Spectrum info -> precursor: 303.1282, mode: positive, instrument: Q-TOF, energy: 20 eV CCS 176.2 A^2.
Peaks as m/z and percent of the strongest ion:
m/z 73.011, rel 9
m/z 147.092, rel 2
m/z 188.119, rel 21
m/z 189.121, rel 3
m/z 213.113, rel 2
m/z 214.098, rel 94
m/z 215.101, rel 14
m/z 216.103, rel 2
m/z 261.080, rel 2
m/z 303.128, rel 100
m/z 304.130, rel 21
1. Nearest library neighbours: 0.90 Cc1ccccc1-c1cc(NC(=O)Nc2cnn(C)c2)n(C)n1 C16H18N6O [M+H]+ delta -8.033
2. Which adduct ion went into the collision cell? [M+H]+
3. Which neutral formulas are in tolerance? C11H21ClF2N2O3 (+0.2 ppm), C15H18N4OS (+2.6 ppm), C20H15FN2 (-3.3 ppm), C14H20ClFN2O2 (+3.9 ppm), C8H19FN4O7 (-9.4 ppm); 40 CHNOPSFCl formulas within 10 ppm
4. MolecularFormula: C15H18N4OS
5. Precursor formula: C15H19N4OS+
6. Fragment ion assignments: 214.098 C12H12N3O+; 188.119 C11H14N3+; 73.011 C3H5S+
7. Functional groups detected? amide, thioether, pyridine, pyrazole
8. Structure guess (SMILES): CC(C)c1c(C(=O)NC2CSC2)cnn1-c1ccccn1
9. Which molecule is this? 5-(propan-2-yl)-1-(pyridin-2-yl)-N-(thietan-3-yl)-1H-pyrazole-4-carboxamide
